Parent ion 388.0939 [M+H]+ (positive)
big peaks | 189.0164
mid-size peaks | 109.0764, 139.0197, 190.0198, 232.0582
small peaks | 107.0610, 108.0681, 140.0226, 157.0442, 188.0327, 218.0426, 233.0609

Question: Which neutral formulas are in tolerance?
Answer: C16H16F3N3O3S (+0.5 ppm), C17H15FN5O3P (-7.8 ppm), C10H17Cl2F2N9O (-9.0 ppm), C11H22ClF4N3OS2 (+9.6 ppm); 163 CHNOPSFCl formulas within 10 ppm
Question: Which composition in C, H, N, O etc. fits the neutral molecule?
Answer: C16H16F3N3O3S
Question: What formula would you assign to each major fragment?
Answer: 232.0582 C10H9F3NO2+, 109.0764 C6H9N2+, 108.0681 C6H8N2+
Question: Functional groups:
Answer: amide; benzene ring; pyrazole; aryl fluoride
Question: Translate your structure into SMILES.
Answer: Cn1cc(C2CS(=O)CCN2C(=O)c2ccc(OC(F)F)c(F)c2)cn1
Question: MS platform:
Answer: Bruker timsTOF Pro 2
Question: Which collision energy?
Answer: 40 eV
Question: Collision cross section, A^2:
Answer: 191.4
